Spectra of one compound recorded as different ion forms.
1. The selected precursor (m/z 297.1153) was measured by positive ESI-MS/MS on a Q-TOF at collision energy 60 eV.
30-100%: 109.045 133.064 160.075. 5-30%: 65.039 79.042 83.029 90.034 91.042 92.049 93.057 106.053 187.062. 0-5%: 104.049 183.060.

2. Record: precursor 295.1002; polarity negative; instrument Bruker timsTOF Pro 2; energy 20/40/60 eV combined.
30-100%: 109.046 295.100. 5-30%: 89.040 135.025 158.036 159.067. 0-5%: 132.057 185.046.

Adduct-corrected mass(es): 296.1080 from 297.1153 as [M+H]+, 296.1075 from 295.1002 as [M-H]-.
Which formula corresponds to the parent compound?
C16H13FN4O
Give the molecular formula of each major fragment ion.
from the [M+H]+ precursor, 187.062 C9H7N4O+, 109.045 C7H6F+, 104.049 C7H6N+, 92.049 C6H6N+, 90.034 C6H4N+
Give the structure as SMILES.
O=C(Cc1cccc(F)c1)Nc1cccc(-n2cnnc2)c1
